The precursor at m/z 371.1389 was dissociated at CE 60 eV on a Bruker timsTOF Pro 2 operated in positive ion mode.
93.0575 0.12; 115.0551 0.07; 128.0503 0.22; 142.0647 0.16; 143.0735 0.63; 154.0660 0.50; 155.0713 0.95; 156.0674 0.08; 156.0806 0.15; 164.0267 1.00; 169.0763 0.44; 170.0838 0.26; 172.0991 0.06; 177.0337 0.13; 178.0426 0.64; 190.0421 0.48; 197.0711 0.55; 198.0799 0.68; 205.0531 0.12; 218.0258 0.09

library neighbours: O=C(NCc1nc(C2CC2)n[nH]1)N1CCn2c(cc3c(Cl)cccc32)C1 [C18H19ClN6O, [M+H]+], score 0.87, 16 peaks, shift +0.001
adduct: [M+H]+
neutral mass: 370.1309
candidate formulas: C19H22F3O2P (+1.8 ppm), C18H19ClN6O (+2.0 ppm), C13H19FN8O2S (-5.3 ppm); 107 CHNOPSFCl formulas within 10 ppm
formula: C18H19ClN6O
fragments: 178.0426 C10H9ClN+, 164.0267 C9H7ClN+, 143.0735 C10H9N+
rdbe: 12
name: 9-chloro-N-{[1-(prop-2-en-1-yl)-1H-1,2,3-triazol-4-yl]methyl}-1H,2H,3H,4H-pyrazino[1,2-a]indole-2-carboxamide
smiles: C=CCn1cc(CNC(=O)N2CCn3c(cc4c(Cl)cccc43)C2)nn1
